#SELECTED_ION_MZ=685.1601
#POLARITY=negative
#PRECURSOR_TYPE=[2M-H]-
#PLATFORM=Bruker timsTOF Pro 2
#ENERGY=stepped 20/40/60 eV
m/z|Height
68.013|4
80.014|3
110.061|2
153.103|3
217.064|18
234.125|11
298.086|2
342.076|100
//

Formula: C13H17N3O6S
Rdbe: 7
Smiles: OC(=O)C1(C(=O)N2CCN(S(=O)(=O)Cc3ccon3)CC2)CC1
